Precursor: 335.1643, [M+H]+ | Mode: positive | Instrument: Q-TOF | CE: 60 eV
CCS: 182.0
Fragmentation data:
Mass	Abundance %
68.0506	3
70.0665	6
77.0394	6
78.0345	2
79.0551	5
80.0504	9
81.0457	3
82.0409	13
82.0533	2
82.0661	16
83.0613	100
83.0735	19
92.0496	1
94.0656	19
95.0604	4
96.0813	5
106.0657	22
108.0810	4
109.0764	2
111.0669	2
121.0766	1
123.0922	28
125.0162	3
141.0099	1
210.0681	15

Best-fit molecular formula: C17H23ClN4O. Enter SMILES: CC(C)(C)n1cc(CN2CCC(Oc3ccccc3Cl)C2)nn1.
